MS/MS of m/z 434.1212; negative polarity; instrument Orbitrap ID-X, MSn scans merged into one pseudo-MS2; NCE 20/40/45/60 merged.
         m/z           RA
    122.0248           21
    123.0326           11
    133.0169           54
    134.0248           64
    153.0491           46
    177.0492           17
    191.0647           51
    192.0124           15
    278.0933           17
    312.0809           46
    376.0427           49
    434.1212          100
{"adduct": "[M-H]-", "candidate_formulas": "C20H25N3O4S2 (-0.4 ppm), C15H25F3NO8P (+3.4 ppm), C11H26ClN7O7S (-4.2 ppm); 106 CHNOPSFCl formulas within 5 ppm", "formula": "C20H25N3O4S2", "precursor_ion": "C20H24N3O4S2-", "fragments": "376.0427 C16H14N3O4S2-, 191.0647 C10H11N2S-, 177.0492 C9H9N2S-", "groups": "aniline nitrogen, sulfonamide, benzene ring, thiophene, pyrazole", "smiles": "CCOc1ccc(OCC)c(NS(=O)(=O)c2c(C)sc(C)c2-c2cc(C)[nH]n2)c1"}
